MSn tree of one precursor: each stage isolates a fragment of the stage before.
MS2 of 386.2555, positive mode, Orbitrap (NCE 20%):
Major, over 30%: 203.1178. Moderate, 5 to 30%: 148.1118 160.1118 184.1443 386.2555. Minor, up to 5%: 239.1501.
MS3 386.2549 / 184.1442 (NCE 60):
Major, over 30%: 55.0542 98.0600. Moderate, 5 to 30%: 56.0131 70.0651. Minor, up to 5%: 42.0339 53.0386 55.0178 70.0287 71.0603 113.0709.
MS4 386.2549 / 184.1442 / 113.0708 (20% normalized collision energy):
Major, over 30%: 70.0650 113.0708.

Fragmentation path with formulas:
C21H32N5O2+, minus C12H14N2O gives C9H18N3O+, minus C4H9N gives C5H9N2O+
Adduct: [M+H]+
Formula: C21H31N5O2
Smiles: O=C(NCc1ccccc1N1CCCC1)N1CCN(C(=O)N2CCCC2)CC1
